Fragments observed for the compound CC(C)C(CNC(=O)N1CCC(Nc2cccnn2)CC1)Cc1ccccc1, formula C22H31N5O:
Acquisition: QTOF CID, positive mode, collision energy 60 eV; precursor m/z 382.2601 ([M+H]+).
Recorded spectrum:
No.|M/Z|Height|annotation
1|81.046|4|C4H5N2+
2|82.066|6|C5H8N+
3|84.082|18|C5H10N+
4|91.056|13|C7H7+
5|96.057|100|C4H6N3+
6|105.071|5|C8H9+
7|107.061|3|C6H7N2+
8|108.057|14|C5H6N3+
9|120.057|4|C6H6N3+
10|122.036|17|
11|134.072|40|C7H8N3+
12|160.088|2|C9H10N3+
13|162.103|11|C9H12N3+
14|177.077|5|C8H9N4O+
15|205.109|20|C10H13N4O+
